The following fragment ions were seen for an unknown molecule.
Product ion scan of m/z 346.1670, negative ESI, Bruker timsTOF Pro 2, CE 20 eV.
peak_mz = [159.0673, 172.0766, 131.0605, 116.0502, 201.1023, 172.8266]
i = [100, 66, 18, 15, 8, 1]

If [M-H]- is correct, the neutral compound is 346.1670 + 1.0073 = 347.1743 Da.
Taking C20H21N5O from the 37 candidates at 10 ppm (-1.0 ppm error, RDBE 13).
Product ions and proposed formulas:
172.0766 C11H10NO-, loss of C9H10N4
159.0673 C8H7N4-, loss of C12H13NO
Which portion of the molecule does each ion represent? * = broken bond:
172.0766 *C(=O)NC1CC1c1ccccc1C
159.0673 *n1nnc(-c2ccc(C)cc2)n1
Output: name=2-[5-(4-methylphenyl)-2H-1,2,3,4-tetrazol-2-yl]-N-[2-(2-methylphenyl)cyclopropyl]acetamide; formula=C20H21N5O; smiles=N(C(=O)Cn1nnc(-c2ccc(C)cc2)n1)C1CC1c1ccccc1C
